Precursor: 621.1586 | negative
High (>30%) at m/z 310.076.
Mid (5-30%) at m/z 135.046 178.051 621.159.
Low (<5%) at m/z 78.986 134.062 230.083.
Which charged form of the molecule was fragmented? [2M-H]-. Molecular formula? C14H17NO5S. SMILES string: c1(CC(=O)NC2(C)CCS(=O)(=O)C2)cccc(C(=O)O)c1. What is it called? 3-{[(3-methyl-1,1-dioxo-1lambda6-thiolan-3-yl)carbamoyl]methyl}benzoic acid. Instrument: Bruker timsTOF Pro 2. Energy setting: stepped 20/40/60 eV. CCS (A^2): 239.8.
